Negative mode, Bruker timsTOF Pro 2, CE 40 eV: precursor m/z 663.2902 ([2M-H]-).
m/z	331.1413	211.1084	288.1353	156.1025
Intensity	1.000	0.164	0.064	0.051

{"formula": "C16H20N4O4", "smiles": "C(CC1CCCN(C(=O)Cn2nc3ccccn3c2=O)C1)C(=O)O", "name": "3-[1-(2-{3-oxo-2H,3H-[1,2,4]triazolo[4,3-a]pyridin-2-yl}acetyl)piperidin-3-yl]propanoic acid"}
